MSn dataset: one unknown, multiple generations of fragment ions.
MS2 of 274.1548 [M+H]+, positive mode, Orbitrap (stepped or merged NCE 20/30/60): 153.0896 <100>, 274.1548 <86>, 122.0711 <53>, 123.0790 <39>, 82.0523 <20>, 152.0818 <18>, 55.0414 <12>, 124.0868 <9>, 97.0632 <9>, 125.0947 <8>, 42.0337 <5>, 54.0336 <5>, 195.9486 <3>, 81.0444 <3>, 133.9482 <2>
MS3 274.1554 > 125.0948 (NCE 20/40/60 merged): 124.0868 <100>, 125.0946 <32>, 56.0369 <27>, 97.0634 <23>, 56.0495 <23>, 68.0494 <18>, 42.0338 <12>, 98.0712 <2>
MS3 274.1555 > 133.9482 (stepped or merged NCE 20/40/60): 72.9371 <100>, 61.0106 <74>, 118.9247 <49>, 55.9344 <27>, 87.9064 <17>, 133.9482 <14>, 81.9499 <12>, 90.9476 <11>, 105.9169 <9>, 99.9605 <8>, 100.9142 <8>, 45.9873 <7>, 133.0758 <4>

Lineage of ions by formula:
C15H20N3O2+ -(C9H9O2)-> C6H11N3+
1. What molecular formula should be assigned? C15H19N3O2
2. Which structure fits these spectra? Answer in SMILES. CCc1ccccc1OCc1nnc2n1CCOCC2
